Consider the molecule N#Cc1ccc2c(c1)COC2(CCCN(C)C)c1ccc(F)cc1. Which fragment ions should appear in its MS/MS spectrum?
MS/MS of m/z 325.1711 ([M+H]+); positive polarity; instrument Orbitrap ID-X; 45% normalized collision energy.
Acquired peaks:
109.0446 999 C7H6F+
116.0493 141 C8H6N+
234.0719 132 C16H9FN+
58.0649 106 C3H8N+
262.1031 103 C18H13FN+
166.0652 75 C12H8N+
247.0796 74 C17H10FN+
221.0640 40 C15H8FN+
242.0966 36 C18H12N+
156.0806 31 C11H10N+
227.0735 28 C17H9N+
222.0717 23 C15H9FN+
235.0921 22 C17H12F+
238.0667 22 C15H9FNO+
84.0806 22 C5H10N+
